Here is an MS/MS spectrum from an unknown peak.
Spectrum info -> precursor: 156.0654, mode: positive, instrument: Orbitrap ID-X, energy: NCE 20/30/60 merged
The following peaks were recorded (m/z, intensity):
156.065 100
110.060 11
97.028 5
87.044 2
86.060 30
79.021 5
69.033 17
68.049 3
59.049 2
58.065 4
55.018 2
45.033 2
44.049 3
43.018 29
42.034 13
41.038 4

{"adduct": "[M+H]+", "neutral_mass": "155.0582", "precursor_ion": "C7H10NO3+", "fragments": "110.060 C6H8NO+, 43.018 C2H3O+", "neutral_losses": "CH2O2 (formic acid (or H2O + CO)) to 110.060", "formula": "C7H9NO3", "rdbe": "4", "groups": "carboxylic acid", "smiles": "Cc1noc(C)c1CC(=O)O"}
